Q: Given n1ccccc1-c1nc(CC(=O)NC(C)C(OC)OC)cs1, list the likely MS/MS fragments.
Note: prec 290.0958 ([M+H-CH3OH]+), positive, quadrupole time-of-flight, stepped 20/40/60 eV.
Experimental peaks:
strong (>30%): 175.0333 203.0282 290.0963
medium (5-30%): 258.0707 88.0762 105.0454 272.0860 70.9957
weak (<5%): 131.0609 78.0345
Ion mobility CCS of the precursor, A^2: 178.3
